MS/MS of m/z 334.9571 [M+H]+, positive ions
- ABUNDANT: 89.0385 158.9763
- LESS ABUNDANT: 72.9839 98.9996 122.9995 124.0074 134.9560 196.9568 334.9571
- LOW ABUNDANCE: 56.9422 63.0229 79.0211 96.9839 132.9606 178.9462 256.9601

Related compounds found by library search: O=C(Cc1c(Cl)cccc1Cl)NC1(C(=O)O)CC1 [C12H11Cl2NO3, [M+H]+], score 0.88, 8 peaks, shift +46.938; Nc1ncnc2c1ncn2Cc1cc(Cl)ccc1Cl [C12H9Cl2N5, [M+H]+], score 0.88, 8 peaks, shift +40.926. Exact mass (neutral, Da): 333.9501. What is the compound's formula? C12H9Cl3N2OS. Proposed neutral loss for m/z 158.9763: C5H5ClN2OS. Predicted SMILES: O=C(CCl)N=c1sccn1Cc1ccc(Cl)cc1Cl. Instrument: Orbitrap ID-X, MSn scans merged into one pseudo-MS2. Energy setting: NCE 20/30/40/60 merged.
